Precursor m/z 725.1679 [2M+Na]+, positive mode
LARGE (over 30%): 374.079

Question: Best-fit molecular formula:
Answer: C15H17N3O5S
Question: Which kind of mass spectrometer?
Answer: Bruker timsTOF Pro 2
Question: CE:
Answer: 40 eV
Question: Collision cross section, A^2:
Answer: 259.5
